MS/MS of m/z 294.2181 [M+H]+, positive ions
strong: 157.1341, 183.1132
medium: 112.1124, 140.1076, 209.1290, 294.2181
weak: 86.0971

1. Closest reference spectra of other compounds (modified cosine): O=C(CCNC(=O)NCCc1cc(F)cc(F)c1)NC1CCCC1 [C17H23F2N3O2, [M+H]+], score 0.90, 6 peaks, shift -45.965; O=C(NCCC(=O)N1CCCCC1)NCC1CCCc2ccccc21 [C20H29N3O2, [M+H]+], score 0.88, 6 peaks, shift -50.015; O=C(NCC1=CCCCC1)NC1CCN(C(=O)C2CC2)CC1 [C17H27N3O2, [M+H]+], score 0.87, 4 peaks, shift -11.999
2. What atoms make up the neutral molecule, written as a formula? C16H27N3O2
3. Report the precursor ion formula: C16H28N3O2+
4. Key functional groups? amide, urea, piperidine
5. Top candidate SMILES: O=C(NCCC(=O)N1CCCCC1)NCCC1=CCCC1
6. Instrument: Bruker timsTOF Pro 2
7. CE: 20 eV
8. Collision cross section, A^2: 177.7
